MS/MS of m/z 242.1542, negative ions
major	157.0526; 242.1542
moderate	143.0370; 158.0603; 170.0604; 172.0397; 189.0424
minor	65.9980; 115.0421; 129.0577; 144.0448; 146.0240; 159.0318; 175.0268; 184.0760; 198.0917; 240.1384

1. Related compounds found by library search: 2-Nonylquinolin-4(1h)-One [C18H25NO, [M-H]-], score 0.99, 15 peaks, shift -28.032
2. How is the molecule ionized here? [M-H]-
3. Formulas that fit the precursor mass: C11H21F4N (+1.9 ppm), C9H18FN7 (+2.9 ppm), C16H21NO (-3.4 ppm); 4 CHNOPSFCl formulas within 5 ppm
4. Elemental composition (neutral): C16H21NO
5. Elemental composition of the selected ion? C16H20NO-
6. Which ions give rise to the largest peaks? 170.0604 C11H8NO-; 158.0603 C10H8NO-; 157.0526 C10H7NO-
7. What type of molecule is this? Quinolines and derivatives
8. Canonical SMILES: CCCCCCCc1cc(=O)c2ccccc2[nH]1
9. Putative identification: 2-heptylquinolin-4(1H)-one
10. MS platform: Orbitrap ID-X
11. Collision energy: NCE 60
